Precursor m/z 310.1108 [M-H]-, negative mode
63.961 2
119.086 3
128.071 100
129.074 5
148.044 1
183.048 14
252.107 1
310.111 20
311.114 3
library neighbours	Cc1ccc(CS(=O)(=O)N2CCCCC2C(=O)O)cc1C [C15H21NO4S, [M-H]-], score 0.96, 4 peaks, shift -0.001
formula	C15H21NO4S
smiles	Cc1cccc(C)c1CS(=O)(=O)N(CC(=O)O)CC1CC1
instrument	Bruker timsTOF Pro 2
collision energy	stepped 20/40/60 eV
ccs	183.3
